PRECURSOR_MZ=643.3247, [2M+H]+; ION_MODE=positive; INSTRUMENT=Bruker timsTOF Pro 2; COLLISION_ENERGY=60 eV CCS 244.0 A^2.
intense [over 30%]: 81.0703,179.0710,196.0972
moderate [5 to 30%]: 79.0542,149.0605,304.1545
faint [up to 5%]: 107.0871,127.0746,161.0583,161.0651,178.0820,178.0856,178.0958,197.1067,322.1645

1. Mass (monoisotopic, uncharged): 321.1576
2. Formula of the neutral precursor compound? C17H23NO5
3. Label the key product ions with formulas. 304.1545 C17H22NO4+, 196.0972 C10H14NO3+, 179.0710 C10H11O3+, 178.0856 C10H12NO2+, 149.0605 C9H9O2+, 81.0703 C6H9+, 79.0542 C6H7+
4. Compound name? 4-{2-[(4-hydroxycyclohexyl)formamido]ethyl}-3-methoxybenzoic acid
5. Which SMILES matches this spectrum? C(Cc1ccc(C(=O)O)cc1OC)NC(=O)C1CCC(O)CC1
